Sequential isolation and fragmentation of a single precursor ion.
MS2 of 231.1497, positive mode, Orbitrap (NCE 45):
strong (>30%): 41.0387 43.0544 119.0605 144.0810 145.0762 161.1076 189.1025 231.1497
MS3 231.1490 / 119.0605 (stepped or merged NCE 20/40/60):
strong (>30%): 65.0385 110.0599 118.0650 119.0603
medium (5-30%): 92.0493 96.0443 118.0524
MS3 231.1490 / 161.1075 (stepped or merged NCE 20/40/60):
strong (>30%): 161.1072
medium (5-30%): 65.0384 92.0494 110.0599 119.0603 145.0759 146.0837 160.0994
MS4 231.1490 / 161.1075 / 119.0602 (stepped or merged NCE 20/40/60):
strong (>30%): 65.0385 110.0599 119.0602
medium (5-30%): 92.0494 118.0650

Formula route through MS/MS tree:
C14H19N2O+, minus C7H12O gives C7H7N2+
C14H19N2O+, minus C4H6O gives C10H13N2+, minus C3H6 gives C7H7N2+
1. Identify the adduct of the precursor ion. [M+H]+
2. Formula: C14H18N2O
3. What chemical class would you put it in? Organoheterocyclic compounds / Pyrazolopyridines
4. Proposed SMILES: CC(C)C(=O)c1c(C(C)C)nn2ccccc12
5. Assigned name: ibudilast
